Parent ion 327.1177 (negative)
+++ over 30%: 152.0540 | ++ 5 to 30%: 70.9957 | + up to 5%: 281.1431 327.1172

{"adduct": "[M-H]-", "formula": "C18H20N2O2S", "smiles": "C1CC1Cc1nc(C)c(C(=O)N2CCCc3cccc(O)c32)s1", "instrument": "Bruker timsTOF Pro 2", "collision_energy": "20 eV", "ccs": "265.7"}
